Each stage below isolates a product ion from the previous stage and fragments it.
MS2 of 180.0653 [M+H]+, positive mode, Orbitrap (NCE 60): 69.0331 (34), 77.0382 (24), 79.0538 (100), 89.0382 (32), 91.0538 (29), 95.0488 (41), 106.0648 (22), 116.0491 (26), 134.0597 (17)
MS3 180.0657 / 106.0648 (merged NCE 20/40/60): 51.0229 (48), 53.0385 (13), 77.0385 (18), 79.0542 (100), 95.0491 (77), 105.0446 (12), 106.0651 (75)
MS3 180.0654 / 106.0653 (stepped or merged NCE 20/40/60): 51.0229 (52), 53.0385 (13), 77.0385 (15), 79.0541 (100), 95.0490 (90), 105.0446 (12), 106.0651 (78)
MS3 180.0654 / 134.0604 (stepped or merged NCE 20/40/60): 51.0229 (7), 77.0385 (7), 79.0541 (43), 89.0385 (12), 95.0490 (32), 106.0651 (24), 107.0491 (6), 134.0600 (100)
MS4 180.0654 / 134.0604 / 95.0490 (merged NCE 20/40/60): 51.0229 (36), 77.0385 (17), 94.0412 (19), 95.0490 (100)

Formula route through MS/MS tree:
C9H10NO3+, minus C2H2O3 gives C7H8N+
C9H10NO3+, minus C2H2O3 gives C7H8N+
C9H10NO3+, minus CH2O2 gives C8H8NO+, minus C2HN gives C6H7O+
formula	C9H9NO3
smiles	C1(c2cc(C(=O)O)cc(=O)[nH]2)CC1
